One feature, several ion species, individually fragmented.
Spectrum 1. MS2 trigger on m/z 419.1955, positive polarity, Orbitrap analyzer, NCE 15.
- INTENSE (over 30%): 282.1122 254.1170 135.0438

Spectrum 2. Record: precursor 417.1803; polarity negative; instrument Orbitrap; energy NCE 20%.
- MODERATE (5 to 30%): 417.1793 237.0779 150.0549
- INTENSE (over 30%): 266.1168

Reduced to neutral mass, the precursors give 418.1882 from 419.1955 as [M+H]+; 418.1876 from 417.1803 as [M-H]-.
{"formula": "C25H26N2O4", "fragments": "from the [M+H]+ precursor, 282.1122 C17H16NO3+; 254.1170 C16H16NO2+; 135.0438 C8H7O2+", "smiles": "CCOc1ccc(NC(=O)C(Cc2ccccc2)NC(=O)c2ccc(OC)cc2)cc1"}
